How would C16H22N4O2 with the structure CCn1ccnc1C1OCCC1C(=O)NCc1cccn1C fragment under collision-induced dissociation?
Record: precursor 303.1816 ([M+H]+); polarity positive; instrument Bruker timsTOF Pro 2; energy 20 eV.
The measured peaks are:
ions = [(94.0660, 100, "C6H8N+"), (222.1249, 29, "C11H16N3O2+"), (303.1823, 11, "C16H23N4O2+"), (193.0980, 10, "C10H13N2O2+")]
Ion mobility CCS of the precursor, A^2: 175.6
